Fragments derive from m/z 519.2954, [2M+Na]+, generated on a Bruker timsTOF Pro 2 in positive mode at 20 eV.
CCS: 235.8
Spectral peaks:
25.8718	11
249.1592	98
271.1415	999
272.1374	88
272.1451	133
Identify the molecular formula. C14H20N2O2.
